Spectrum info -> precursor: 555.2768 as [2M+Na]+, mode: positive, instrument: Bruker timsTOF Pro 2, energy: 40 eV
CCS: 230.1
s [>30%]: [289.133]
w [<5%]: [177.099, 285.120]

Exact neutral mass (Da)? 266.1431. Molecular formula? C14H19FN2O2.
